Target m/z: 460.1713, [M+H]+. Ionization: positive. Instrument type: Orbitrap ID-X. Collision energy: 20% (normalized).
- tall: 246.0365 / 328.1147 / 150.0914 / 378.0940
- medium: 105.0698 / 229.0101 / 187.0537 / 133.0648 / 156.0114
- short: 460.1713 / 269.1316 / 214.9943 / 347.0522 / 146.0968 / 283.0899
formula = C23H29N3O3S2
smiles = CN(C1CCCCC1)S(=O)(=O)c1ccc(NC(=S)NC(=O)CCc2ccccc2)cc1
